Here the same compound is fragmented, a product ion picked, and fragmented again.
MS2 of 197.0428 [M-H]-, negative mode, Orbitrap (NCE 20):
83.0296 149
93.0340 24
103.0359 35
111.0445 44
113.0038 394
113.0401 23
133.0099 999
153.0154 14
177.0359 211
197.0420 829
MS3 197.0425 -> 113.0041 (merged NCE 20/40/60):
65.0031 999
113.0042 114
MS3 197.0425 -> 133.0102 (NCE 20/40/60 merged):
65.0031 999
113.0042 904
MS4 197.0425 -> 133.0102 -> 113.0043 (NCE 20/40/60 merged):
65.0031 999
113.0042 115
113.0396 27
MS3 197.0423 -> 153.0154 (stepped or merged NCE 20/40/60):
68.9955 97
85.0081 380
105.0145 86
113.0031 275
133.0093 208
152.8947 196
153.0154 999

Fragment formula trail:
C7H8F3O3- -(C2H6F2O)-> C5H2FO2-
C7H8F3O3- -(C2H5FO)-> C5H3F2O2- -(FH)-> C5H2FO2-
formula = C7H9F3O3
smiles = CC1OCC(C(F)(F)F)C1C(=O)O
